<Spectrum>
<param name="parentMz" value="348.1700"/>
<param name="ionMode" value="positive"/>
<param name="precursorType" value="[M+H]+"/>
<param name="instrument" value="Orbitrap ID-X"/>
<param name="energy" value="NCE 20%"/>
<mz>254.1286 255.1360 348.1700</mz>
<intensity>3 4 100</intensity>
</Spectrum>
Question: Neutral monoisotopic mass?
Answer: 347.1634
Question: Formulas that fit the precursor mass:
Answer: C13H25N5O4S (0.0 ppm), C21H21N3O2 (-1.9 ppm), C10H23F2N5O6 (+3.1 ppm), C14H21N9S (-3.9 ppm), C16H24F3N3S (-4.6 ppm); 23 CHNOPSFCl formulas within 5 ppm
Question: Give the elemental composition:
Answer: C21H21N3O2
Question: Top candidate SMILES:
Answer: c1nc2n(c1-c1cccc(NC(=O)C(C)Oc3ccccc3)c1)CCC2
